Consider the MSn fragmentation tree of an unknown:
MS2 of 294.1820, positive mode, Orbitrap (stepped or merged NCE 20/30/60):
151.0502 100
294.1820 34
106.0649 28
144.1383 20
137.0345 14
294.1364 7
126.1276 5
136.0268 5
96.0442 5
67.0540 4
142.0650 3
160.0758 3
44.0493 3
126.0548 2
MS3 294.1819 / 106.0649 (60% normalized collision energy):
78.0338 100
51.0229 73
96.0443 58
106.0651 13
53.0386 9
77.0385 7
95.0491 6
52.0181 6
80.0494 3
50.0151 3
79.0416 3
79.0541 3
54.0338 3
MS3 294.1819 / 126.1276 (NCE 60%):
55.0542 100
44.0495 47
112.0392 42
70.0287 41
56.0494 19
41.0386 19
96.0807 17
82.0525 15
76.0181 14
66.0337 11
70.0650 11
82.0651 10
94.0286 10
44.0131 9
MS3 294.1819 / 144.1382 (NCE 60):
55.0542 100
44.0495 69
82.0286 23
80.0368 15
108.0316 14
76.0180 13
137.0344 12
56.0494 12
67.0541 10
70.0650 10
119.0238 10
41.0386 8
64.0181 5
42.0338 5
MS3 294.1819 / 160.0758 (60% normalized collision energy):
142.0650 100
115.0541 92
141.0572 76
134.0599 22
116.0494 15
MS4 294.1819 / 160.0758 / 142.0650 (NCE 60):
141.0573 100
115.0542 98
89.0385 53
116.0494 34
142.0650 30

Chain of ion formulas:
C15H24N3O3+, minus C8H16N2O3 gives C7H8N+
C15H24N3O3+, minus C7H8N2O3 gives C8H16N+
C15H24N3O3+, minus C7H6N2O2 gives C8H18NO+
adduct	[M+H]+
formula	C15H23N3O3
name	5-hydroxy-N-(2-methoxypyridin-4-yl)-3,3-dimethylazepane-1-carboxamide
smiles	C1CN(C(=O)Nc2ccnc(OC)c2)CC(C)(C)CC1O
